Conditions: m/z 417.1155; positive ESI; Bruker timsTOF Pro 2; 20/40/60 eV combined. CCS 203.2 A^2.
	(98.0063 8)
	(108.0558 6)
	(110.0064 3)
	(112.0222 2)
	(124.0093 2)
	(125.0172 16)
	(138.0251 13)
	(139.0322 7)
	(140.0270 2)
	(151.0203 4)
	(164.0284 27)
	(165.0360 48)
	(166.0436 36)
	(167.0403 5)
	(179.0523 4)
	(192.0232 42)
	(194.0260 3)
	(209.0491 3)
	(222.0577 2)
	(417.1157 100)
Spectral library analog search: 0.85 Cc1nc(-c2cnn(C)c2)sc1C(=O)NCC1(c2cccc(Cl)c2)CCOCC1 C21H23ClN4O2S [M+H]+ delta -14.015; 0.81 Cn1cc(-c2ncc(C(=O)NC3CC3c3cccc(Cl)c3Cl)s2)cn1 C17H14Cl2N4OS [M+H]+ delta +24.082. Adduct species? [M+H]+. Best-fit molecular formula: C20H21ClN4O2S. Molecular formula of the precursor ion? C20H22ClN4O2S+. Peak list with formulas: 192.0232 C8H6N3OS+; 166.0436 C7H8N3S+; 164.0284 C7H6N3S+; 125.0172 C5H5N2S+. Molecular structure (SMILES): Cn1cc(-c2ncc(C(=O)NCC3(c4cccc(Cl)c4)CCOCC3)s2)cn1.
